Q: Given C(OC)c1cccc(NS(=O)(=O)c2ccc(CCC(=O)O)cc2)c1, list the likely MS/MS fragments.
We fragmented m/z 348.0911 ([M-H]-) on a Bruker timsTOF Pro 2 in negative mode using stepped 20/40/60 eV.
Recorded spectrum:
{103.055, 9} <C8H7->
{119.050, 4} <C8H7O->
{135.069, 4} <C8H9NO->
{136.077, 23} <C8H10NO->
{139.994, 14} <C6H4O2S->
{167.017, 34} <C8H7O2S->
{168.024, 17} <C8H8O2S->
{169.032, 3} <C8H9O2S->
{304.101, 9} <C16H18NO3S->
{348.090, 100} <C17H18NO5S->
Collision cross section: 180.3
